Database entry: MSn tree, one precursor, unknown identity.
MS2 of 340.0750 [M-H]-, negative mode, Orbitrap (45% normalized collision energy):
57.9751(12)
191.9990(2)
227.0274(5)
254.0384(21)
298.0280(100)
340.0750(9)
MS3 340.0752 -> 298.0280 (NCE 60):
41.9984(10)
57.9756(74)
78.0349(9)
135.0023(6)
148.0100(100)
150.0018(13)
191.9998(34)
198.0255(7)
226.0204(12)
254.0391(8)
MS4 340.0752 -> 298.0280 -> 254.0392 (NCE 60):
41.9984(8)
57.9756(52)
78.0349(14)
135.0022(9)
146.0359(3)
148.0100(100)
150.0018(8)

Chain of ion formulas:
C17H14N3O3S- -(C3H6)-> C14H8N3O3S- -(CO2)-> C13H8N3OS-
- What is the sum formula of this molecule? C17H15N3O3S
- Write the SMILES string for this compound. CC(C)OC(=O)c1ccc2nc(NC(=O)c3cccnc3)sc2c1
